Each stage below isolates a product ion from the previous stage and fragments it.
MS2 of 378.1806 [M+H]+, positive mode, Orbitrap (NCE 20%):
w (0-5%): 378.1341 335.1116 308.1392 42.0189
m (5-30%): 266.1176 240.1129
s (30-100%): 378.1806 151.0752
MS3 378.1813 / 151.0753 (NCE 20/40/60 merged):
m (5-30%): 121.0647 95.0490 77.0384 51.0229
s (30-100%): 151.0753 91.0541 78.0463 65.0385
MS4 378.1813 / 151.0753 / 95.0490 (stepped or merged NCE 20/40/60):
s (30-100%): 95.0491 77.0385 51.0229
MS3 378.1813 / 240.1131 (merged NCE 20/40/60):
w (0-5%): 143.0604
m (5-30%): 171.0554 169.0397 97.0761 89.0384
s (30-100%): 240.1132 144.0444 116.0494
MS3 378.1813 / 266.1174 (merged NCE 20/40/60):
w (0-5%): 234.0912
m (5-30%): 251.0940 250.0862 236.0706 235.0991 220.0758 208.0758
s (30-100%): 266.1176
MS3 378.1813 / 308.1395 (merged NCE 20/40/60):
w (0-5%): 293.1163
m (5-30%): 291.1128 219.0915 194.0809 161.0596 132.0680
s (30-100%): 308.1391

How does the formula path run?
C22H24N3O3+, minus C13H13N3O gives C9H11O2+, minus C3H4O gives C6H7O+
C22H24N3O3+, minus C8H10O2 gives C14H14N3O+
C22H24N3O3+, minus C5H8N2O gives C17H16NO2+
C22H24N3O3+, minus C4H6O gives C18H18N3O2+
Neutral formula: C22H23N3O3. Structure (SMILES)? CCCc1nnc(-c2cc3ccccc3n2Cc2cc(OC)cc(OC)c2)o1.
